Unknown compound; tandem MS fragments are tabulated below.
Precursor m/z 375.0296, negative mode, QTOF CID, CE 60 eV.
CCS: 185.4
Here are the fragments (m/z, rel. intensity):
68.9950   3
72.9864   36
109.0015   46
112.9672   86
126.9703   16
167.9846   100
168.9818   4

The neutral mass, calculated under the [M-H]- assumption, is 375.0296 + 1.0073 = 376.0369 Da.
Mass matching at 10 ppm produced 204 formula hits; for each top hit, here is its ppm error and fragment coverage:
C13H14Cl2F4N2O2 +0.1 ppm, 100%
C12H8F4N6O2S +0.8 ppm, 100%
C14H12ClF3N4OS -1.0 ppm, 100%
Fragments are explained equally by C14H12ClF3N4OS and C13H14Cl2F4N2O2; identified formula C14H12ClF3N4OS (-1.0 ppm, RDBE 9).
Fragment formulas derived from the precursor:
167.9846 C3HF3N3S-, loss of C11H10ClNO
68.9950 CF3-, loss of C13H11ClN4OS
So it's O=C(Nc1nnc(C(F)(F)F)s1)NC(c1ccc(Cl)cc1)C1CC1, which fits C14H12ClF3N4OS.
